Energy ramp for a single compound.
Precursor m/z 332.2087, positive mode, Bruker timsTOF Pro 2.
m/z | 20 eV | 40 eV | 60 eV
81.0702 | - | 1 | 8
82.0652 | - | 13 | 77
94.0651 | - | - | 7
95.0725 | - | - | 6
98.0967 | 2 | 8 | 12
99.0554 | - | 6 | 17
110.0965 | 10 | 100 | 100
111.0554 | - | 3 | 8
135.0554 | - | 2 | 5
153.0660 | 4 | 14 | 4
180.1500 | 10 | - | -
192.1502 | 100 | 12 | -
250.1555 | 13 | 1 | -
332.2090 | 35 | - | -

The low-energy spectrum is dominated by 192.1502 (C11H18N3+), the high-energy spectrum by 110.0965 (C7H12N+).
adduct: [M+H]+
fragments: 250.1555 C13H20N3O2+, 192.1502 C11H18N3+, 153.0660 C7H9N2O2+, 110.0965 C7H12N+, 99.0554 C4H7N2O+, 98.0967 C6H12N+, 82.0652 C5H8N+
formula: C17H25N5O2
smiles: Cc1cnn(CC2CCCCN2CCC(=O)Nc2cc(C)on2)c1
